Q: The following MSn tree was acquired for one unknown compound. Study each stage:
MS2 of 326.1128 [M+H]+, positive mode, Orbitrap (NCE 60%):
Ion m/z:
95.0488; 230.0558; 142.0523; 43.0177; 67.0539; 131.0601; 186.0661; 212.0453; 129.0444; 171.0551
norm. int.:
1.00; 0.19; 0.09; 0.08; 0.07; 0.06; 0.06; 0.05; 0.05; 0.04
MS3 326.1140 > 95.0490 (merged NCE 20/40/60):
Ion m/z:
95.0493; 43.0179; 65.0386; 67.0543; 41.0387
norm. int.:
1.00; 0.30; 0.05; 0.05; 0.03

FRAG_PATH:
C17H16N3O4+ -(C11H9N3O3)-> C6H7O+
Top-ranked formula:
C17H15N3O4
In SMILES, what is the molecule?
Cc1ccc(CC(=O)Nc2cccc(-n3ccc(C(=O)O)n3)c2)o1
